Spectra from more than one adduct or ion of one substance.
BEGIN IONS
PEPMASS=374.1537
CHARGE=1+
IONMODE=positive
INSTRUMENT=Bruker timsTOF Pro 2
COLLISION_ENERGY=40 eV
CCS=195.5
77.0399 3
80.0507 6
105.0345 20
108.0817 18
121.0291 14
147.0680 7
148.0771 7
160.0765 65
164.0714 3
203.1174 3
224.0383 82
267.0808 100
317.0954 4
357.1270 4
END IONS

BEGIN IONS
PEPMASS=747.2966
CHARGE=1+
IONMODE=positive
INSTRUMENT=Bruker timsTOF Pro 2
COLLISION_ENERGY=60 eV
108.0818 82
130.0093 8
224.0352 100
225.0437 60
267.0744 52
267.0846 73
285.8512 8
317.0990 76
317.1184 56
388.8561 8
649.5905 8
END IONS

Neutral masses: 373.1464 from 374.1537 as [M+H]+, 373.1447 from 747.2966 as [2M+H]+.
Q: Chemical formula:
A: C19H23N3O3S
Q: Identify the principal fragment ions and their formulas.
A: from the [2M+H]+ precursor, 108.0818 C7H10N+
Q: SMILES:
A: C=CCNS(=O)(=O)c1ccc(C(=O)N2CCn3cccc3C2CC)cc1
